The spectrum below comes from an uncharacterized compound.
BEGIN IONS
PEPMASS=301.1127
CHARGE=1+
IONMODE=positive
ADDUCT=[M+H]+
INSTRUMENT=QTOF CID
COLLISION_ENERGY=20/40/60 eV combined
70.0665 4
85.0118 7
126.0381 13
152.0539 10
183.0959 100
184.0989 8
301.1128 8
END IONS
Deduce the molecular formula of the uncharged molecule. C15H16N4OS. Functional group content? amide; nitrile; thiazole. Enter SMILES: C1Cc2nc(C)sc2C(N(C)C(=O)c2ccc(C#N)[nH]2)C1.
